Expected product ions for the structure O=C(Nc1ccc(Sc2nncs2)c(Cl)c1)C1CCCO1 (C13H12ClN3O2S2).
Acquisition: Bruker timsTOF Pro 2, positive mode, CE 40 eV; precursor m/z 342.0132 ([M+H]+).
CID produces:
++ (5–30 %):
208.000 [C8H6N3S2+]
+++ (> 30 %):
71.049 [C4H7O+] / 127.019 / 157.983 [C6H5ClNS+] / 243.977 [C8H7ClN3S2+]
Ion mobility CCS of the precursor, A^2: 179.8
